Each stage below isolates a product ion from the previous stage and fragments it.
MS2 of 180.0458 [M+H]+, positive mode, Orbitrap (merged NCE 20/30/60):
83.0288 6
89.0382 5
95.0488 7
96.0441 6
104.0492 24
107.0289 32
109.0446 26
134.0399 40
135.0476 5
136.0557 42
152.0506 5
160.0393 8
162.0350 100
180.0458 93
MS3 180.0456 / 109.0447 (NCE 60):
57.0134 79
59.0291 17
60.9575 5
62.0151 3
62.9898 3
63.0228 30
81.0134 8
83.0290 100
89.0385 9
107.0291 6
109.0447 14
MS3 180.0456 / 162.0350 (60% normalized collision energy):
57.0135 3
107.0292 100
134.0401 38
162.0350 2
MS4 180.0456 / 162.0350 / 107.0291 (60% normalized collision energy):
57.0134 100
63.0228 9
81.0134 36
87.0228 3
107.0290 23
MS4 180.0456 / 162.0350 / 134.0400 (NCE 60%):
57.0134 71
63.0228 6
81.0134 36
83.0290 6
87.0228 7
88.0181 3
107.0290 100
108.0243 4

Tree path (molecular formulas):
C9H7FNO2+, minus H2O gives C9H5FNO+, minus C2HNO gives C7H4F+
C9H7FNO2+, minus H2O gives C9H5FNO+, minus CO gives C8H5FN+
- Empirical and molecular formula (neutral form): C9H6FNO2
- Give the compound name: 4-FLUORO-1H-INDOLE-3-CARBOXYLIC ACID
- Give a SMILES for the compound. O=C(O)c1c[nH]c2cccc(F)c12
